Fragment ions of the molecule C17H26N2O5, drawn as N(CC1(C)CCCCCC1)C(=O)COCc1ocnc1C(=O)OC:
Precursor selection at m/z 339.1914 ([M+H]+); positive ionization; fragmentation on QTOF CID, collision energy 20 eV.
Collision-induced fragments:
**major, >30%** 140.035 339.192
**moderate, 5-30%** 110.024 183.041 249.161 307.167
**minor, <5%** 123.117 125.133 198.150 215.067 279.171
CCS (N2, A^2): 185.6
